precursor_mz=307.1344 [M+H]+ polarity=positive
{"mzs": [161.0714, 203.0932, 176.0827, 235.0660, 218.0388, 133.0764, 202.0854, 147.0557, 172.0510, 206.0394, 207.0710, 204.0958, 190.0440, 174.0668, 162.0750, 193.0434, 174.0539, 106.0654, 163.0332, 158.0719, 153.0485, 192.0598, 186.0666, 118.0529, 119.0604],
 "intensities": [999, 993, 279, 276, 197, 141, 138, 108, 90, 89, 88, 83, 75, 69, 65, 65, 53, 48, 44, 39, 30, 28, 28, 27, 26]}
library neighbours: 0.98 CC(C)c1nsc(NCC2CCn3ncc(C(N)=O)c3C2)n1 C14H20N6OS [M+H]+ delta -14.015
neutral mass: 306.1263
candidate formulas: C11H23N4O2PS (-2.6 ppm), C13H18N6OS (+2.8 ppm), C12H19F5O3 (+5.5 ppm), C10H14N10O2 (-9.8 ppm); 40 CHNOPSFCl formulas within 10 ppm
formula: C13H18N6OS
fragments: 176.0827 C9H10N3O+, 174.0668 C9H8N3O+, 163.0332 C8H7N2S+, 161.0714 C9H9N2O+, 158.0719 C9H8N3+, 147.0557 C8H7N2O+, 133.0764 C8H9N2+, 106.0654 C7H8N+
groups: amide, pyrazole
smiles: CCc1nsc(NCC2CCn3ncc(C(N)=O)c3C2)n1
instrument: Bruker timsTOF Pro 2
collision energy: 40 eV
ccs: 167.8
